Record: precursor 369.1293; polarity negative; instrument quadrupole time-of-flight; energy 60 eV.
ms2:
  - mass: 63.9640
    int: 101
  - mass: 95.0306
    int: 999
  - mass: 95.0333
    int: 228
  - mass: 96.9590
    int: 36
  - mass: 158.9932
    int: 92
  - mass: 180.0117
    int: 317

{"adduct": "[M-H]-", "candidate_formulas": "C17H23FN2O4S (+0.9 ppm), C13H22N8OS2 (+2.1 ppm), C14H27O9P (-7.3 ppm), C12H21ClF2N6O3 (+9.2 ppm); 102 CHNOPSFCl formulas within 10 ppm", "formula": "C17H23FN2O4S", "groups": "amide, sulfonamide, benzene ring, aryl fluoride", "smiles": "C1CC1N(CC1CCOC1)C(=O)C(C)NS(=O)(=O)c1ccccc1F"}
